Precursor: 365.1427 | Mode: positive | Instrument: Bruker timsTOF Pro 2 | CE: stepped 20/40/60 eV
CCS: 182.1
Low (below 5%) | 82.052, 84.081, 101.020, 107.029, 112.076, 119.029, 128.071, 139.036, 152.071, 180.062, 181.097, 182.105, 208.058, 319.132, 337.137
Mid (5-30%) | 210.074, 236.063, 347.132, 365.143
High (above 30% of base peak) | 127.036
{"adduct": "[M+H]+", "formula": "C17H18F2N4O3", "groups": "carboxylic acid, amide, benzene ring, piperidine, aryl fluoride", "smiles": "Cc1c(C(=O)N2CCCC(C(=O)O)C2)nnn1Cc1ccc(F)cc1F"}
